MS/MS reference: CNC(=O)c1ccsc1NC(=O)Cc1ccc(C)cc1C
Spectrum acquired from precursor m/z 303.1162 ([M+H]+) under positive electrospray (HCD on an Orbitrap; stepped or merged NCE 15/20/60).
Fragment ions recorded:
91.0544	4
98.0061	2
119.0858	87
126.0011	69
157.0428	28
272.0739	100
303.1154	3
